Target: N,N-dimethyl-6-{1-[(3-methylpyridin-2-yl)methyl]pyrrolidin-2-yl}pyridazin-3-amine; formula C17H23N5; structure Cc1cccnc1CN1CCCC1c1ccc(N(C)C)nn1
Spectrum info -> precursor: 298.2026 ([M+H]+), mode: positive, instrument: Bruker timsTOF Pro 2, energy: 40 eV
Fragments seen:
strong (>30%): 106.065 135.092 175.124 176.120
medium (5-30%): 124.087 133.078 164.118 178.134
